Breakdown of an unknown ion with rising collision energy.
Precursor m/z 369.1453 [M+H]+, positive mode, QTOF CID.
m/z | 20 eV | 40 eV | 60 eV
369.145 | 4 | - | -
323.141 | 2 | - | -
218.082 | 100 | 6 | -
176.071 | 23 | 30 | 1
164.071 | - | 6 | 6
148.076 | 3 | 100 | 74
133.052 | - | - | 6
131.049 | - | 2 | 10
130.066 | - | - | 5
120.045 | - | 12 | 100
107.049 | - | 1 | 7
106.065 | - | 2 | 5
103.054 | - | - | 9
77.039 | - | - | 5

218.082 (C12H12NO3+) is most intense at low collision energy but is overtaken by 120.045 (C7H6NO+) at high collision energy.
Question: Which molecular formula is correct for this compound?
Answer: C20H20N2O5
Question: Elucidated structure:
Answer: CC1Oc2ccccc2N(CCC(=O)NC(C(=O)O)c2ccccc2)C1=O
